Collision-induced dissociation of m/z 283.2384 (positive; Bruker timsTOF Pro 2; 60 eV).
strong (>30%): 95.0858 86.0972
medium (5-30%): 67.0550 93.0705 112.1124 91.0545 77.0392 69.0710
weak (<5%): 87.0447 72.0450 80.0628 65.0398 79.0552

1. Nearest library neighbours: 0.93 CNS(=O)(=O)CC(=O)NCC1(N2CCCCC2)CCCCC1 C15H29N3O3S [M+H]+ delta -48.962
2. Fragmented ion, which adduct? [M+H]+
3. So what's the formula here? C16H30N2O2
4. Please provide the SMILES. C(CC(=O)NCC1(N2CCCCC2)CCCCC1)OC
